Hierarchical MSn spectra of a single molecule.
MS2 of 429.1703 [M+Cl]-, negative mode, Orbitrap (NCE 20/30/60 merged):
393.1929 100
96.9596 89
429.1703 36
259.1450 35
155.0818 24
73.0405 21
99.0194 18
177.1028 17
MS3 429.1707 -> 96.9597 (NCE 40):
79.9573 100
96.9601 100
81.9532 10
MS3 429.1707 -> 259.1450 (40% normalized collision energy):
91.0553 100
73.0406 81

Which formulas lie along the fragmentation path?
C22H26ClN4O3- -(C7H7ClN2O)-> C15H19N2O2-
1. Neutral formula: C22H26N4O3
2. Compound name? N-(2-phenylethyl)-2-{[1-(pyridine-4-carbonyl)piperidin-3-yl]formamido}acetamide
3. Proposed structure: O=C(CNC(=O)C1CCCN(C(=O)c2ccncc2)C1)NCCc1ccccc1
